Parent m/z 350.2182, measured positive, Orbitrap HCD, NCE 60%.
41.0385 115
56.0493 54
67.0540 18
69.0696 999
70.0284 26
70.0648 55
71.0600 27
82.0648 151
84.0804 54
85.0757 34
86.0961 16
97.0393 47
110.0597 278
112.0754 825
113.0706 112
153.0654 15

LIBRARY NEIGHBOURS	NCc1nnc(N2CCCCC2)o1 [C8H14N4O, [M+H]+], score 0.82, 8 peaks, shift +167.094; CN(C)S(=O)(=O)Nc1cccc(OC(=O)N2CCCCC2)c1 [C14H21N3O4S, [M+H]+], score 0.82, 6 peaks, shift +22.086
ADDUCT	[M+H]+
CANDIDATE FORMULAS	C15H29F2N5S (-0.7 ppm), C12H28ClN9O (+1.1 ppm), C17H27N5O3 (-1.3 ppm), C17H30ClF2N3 (+3.7 ppm), C14H28FN5O4 (-4.6 ppm); 9 CHNOPSFCl formulas within 5 ppm
FORMULA	C17H27N5O3
DIAGNOSTIC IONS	84.0804 = tetrahydropyridinium (piperidine type)
SMILES	CCc1ncc(CNC(=O)N2CCN(C(=O)N3CCCCC3)CC2)o1
